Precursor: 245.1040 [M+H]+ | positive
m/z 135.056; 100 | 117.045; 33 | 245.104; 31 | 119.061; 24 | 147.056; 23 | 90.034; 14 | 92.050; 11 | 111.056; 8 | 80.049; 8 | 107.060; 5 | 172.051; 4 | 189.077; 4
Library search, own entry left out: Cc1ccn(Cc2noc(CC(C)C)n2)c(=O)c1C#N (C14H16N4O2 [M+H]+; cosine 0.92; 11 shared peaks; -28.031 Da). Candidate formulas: C12H12N4O2 (+2.9 ppm), C6H14F2N4O4 (-6.5 ppm), C11H16O6 (+8.3 ppm), C7H18FN2O4P (-8.6 ppm); 16 CHNOPSFCl formulas within 10 ppm. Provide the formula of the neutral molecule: C12H12N4O2. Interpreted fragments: 147.056 C8H7N2O+; 135.056 C7H7N2O+; 119.061 C7H7N2+; 117.045 C7H5N2+; 90.034 C6H4N+. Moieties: nitrile, pyridine. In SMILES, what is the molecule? CCc1nc(Cn2ccc(C)c(C#N)c2=O)no1. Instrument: Bruker timsTOF Pro 2. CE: 20/40/60 eV combined. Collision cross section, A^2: 154.0.
